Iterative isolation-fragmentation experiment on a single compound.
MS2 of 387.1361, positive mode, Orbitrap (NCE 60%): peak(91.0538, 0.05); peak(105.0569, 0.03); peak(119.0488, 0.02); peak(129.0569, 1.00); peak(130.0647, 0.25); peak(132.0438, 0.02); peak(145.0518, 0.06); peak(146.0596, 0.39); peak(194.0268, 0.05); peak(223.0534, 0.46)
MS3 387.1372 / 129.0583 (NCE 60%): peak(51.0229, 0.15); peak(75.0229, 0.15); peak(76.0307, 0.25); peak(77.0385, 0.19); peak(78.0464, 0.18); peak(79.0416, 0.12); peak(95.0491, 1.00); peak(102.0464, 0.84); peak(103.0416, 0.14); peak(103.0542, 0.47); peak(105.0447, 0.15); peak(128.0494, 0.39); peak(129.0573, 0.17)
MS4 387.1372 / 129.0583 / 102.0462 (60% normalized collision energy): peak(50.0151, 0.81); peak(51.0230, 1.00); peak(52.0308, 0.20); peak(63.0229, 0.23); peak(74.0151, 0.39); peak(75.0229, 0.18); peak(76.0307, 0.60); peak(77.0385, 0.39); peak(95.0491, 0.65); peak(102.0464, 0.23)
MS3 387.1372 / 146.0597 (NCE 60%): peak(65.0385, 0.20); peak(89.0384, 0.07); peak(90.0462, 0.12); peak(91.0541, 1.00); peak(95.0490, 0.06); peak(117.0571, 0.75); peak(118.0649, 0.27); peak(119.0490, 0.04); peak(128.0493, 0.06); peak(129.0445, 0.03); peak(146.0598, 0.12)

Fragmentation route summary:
C20H23N2O4S+, minus C11H16NO4S gives C9H7N+, minus CHN gives C8H6+
C20H23N2O4S+, minus C11H15NO3S gives C9H8NO+
ADDUCT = [M+H]+
FORMULA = C20H22N2O4S
SMILES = CCOc1ccc(C(CO)N(C)S(=O)(=O)c2cccc3cnccc23)cc1
